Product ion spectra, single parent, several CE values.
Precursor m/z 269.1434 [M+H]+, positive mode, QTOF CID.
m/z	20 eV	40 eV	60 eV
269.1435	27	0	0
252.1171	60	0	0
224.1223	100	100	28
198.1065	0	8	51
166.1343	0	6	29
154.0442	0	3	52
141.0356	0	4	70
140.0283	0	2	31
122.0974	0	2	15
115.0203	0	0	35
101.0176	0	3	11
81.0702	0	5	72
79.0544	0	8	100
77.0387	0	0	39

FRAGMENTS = 252.1171 C12H18N3OS+, 224.1223 C11H18N3S+, 198.1065 C9H16N3S+, 166.1343 C9H16N3+, 154.0442 C6H8N3S+, 140.0283 C5H6N3S+, 81.0702 C6H9+
FORMULA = C12H20N4OS
SMILES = CC(Sc1nc(CCC2CCCC2)n[nH]1)C(N)=O
